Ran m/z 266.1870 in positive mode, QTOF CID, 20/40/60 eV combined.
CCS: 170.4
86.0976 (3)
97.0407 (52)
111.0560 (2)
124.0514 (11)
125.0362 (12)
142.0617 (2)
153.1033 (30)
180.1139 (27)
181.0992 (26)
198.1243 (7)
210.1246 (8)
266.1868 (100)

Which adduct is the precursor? [M+H]+. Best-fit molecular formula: C14H23N3O2. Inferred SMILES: CC(C)Cn1[nH]c(CC(=O)NC2CCCC2)cc1=O.
